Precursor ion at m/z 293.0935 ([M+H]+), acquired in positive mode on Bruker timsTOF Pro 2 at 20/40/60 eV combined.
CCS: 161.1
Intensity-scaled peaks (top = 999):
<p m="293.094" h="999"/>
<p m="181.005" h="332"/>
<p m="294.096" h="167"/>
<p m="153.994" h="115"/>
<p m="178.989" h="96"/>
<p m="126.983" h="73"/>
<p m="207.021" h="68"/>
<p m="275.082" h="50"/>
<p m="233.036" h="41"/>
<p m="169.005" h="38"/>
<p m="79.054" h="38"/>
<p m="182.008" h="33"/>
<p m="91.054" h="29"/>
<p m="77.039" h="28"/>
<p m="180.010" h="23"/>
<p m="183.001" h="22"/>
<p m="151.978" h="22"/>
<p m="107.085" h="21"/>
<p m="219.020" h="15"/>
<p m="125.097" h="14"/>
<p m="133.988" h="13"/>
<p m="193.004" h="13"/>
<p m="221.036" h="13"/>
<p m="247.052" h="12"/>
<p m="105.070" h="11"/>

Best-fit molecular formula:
C12H15F3N2OS
In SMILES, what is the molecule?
OC1(C2CCN(c3ncc(C(F)(F)F)s3)CC2)CC1
